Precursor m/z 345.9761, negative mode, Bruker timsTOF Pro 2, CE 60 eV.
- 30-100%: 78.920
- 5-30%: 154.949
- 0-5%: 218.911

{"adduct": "[M-H]-", "neutral_mass": "346.9827", "formula": "C12H14BrNO4S", "fragments": "218.911 C6H4BrO2S-; 154.949 C6H4Br-; 78.920 Br-", "groups": "carboxylic acid; sulfonamide; benzene ring; piperidine; aryl bromide", "smiles": "O=C(O)C1CCCCN1S(=O)(=O)c1ccc(Br)cc1"}
